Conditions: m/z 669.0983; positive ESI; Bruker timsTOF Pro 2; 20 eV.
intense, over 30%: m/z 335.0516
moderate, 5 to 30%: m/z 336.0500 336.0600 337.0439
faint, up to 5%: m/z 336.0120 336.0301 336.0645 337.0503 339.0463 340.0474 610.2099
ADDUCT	[2M+H]+
FORMULA	C15H14N2O3S2
